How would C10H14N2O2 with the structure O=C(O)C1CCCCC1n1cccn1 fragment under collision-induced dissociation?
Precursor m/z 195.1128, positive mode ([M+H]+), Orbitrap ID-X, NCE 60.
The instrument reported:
53.0384:8 65.0383:3 69.0444:44 79.0539:41 80.0492:4 81.0696:100 108.0442:3 109.0646:4
